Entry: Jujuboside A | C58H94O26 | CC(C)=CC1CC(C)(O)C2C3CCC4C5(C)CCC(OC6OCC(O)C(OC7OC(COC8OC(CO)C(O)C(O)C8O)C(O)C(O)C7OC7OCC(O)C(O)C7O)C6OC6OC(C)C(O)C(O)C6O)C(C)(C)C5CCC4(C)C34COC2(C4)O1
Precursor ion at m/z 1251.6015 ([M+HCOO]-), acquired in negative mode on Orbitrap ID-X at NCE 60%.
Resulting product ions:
>30%: m/z 113.024, 101.024, 89.024, 85.029, 73.029, 71.013
5-30%: m/z 131.035, 125.024, 97.029, 59.013
